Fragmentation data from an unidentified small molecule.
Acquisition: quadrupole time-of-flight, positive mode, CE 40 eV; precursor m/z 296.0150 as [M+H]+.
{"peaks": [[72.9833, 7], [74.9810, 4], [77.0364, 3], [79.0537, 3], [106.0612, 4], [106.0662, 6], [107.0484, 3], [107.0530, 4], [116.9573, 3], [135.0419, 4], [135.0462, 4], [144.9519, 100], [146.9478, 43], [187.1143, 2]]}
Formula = C13H10ClNO3S
Smiles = O=C(NC(C(=O)O)c1ccccc1)c1ccc(Cl)s1
